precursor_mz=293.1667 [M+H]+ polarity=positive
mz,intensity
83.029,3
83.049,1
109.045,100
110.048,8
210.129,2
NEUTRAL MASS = 292.1587
CANDIDATE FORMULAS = C16H21FN2O2 (+2.5 ppm), C15H26ClFO2 (-3.8 ppm), C11H19F3N6 (-9.9 ppm); 15 CHNOPSFCl formulas within 10 ppm
FORMULA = C16H21FN2O2
PRECURSOR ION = C16H22FN2O2+
SMILES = O=C(NC1CC1)N(Cc1cccc(F)c1)CC1CCCO1
NAME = 3-cyclopropyl-1-[(3-fluorophenyl)methyl]-1-[(oxolan-2-yl)methyl]urea
INSTRUMENT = Bruker timsTOF Pro 2
COLLISION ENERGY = 40 eV
CCS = 166.5
